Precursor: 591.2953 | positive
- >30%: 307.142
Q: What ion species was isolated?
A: [2M+Na]+
Q: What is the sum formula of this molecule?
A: C17H20N2O2
Q: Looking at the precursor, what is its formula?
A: C34H40N4NaO4+
Q: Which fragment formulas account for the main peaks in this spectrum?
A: 307.142 C17H20N2NaO2+
Q: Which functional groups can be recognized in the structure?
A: amide; alcohol; benzene ring
Q: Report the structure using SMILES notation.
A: Cc1ccc(C(=O)N2CCc3ccccc3C2CO)n1C
Q: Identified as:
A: [2-(1,5-dimethyl-1H-pyrrole-2-carbonyl)-1,2,3,4-tetrahydroisoquinolin-1-yl]methanol
Q: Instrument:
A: Bruker timsTOF Pro 2
Q: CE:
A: 40 eV
Q: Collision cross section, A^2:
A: 245.4
